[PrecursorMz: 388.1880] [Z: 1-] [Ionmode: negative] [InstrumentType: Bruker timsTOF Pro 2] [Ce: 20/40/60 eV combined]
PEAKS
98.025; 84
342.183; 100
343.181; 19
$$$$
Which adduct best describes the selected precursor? [M+HCOO]-. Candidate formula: C19H25N3O3. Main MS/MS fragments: 342.183 C19H24N3O3-; 98.025 C4H4NO2-. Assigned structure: O=C(CCN1C(=O)CCC1=O)Nc1cccc(N2CCCCCC2)c1.
